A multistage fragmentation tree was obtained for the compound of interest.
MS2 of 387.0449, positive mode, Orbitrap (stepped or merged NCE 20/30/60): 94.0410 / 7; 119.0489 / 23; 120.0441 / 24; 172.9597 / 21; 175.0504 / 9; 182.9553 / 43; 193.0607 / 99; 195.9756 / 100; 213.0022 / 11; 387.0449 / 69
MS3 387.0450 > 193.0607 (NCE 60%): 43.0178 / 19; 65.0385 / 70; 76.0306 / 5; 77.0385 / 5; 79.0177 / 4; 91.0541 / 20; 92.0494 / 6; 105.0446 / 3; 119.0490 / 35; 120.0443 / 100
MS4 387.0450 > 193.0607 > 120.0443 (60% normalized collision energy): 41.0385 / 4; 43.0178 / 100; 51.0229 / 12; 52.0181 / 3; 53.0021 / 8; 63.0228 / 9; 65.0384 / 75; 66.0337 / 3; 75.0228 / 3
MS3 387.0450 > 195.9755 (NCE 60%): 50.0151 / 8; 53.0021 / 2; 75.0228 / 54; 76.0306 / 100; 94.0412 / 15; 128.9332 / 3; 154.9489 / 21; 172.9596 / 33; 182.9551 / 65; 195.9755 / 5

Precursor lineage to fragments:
C17H16BrN4O2+ -(C9H9N3O2)-> C8H7BrN+
1. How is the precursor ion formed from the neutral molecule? [M+H]+
2. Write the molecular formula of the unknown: C17H15BrN4O2
3. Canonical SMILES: CC(=NNC(=O)c1cc(-c2ccc(C)o2)[nH]n1)c1ccc(Br)cc1
